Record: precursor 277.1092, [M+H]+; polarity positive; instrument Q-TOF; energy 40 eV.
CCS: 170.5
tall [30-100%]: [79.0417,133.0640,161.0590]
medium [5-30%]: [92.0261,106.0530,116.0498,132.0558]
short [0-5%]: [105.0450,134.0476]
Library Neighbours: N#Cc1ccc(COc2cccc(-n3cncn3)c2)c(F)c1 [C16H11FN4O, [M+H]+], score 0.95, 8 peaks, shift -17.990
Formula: C16H12N4O
Fragments: 161.0590 C8H7N3O+; 132.0558 C7H6N3+; 116.0498 C8H6N+
Smiles: c1(OCc2ccc(C#N)cc2)cccc(-n2cncn2)c1
